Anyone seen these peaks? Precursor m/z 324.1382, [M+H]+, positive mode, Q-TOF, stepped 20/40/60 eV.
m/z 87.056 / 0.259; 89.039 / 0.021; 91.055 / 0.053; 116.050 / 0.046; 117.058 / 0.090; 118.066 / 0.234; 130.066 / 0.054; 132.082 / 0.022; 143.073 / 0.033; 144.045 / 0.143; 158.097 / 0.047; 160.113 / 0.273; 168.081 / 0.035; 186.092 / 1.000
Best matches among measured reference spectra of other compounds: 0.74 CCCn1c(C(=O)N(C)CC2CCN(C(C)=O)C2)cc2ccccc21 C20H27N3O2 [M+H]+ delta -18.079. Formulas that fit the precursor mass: C9H20F3N3O6 (+1.6 ppm), C15H21N3O3S (+1.7 ppm), C13H23F2N3S2 (+2.4 ppm), C11H20F2N5O2P (-4.2 ppm); 41 CHNOPSFCl formulas within 10 ppm. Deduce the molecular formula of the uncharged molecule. C15H21N3O3S. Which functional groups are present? amide; sulfonamide; benzene ring; indole. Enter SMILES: CCCn1c(C(=O)NCCNS(C)(=O)=O)cc2ccccc21.
